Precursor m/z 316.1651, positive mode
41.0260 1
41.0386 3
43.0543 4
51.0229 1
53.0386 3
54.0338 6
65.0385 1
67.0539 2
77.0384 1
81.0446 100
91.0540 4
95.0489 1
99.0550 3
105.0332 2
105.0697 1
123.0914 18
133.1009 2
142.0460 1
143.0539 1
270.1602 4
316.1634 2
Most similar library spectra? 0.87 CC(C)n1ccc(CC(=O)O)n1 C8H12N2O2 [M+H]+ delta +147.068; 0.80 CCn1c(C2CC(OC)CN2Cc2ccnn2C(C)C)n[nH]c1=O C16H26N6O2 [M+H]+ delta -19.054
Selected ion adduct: [M+H]+
Formulas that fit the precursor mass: C17H21N3O3 (-1.5 ppm), C8H23FN7O3P (-1.8 ppm), C9H23ClFN7O2 (-2.4 ppm); 17 CHNOPSFCl formulas within 5 ppm
What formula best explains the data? C17H21N3O3
Functional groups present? carboxylic acid, tertiary amine, benzene ring, pyrazole
Translate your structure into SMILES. CC(C)n1ccc(CN2CCOc3ccccc3C2C(=O)O)n1
Instrument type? Orbitrap ID-X, MSn scans merged into one pseudo-MS2
Collision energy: NCE 20/30/40/60 merged
